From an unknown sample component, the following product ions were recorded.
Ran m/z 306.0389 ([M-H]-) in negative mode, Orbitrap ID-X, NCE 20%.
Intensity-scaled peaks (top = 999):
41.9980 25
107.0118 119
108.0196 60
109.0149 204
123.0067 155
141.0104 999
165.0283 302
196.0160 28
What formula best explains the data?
C12H10ClN5O3
Write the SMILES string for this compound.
Cc1cc(Cl)ccc1OCc1nc(-c2nonc2N)no1
